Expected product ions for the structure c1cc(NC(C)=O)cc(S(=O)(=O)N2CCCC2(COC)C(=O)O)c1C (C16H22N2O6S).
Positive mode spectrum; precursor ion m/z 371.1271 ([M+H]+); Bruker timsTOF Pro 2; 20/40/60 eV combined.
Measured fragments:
- 82.065 | 0.18 C5H8N+
- 106.066 | 0.65 C7H8N+
- 112.076 | 0.43 C6H10NO+
- 113.083 | 0.20 C6H11NO+
- 114.092 | 0.43 C6H12NO+
- 128.071 | 0.26 C6H10NO2+
- 148.076 | 0.51 C9H10NO+
- 325.122 | 1.00 C15H21N2O4S+
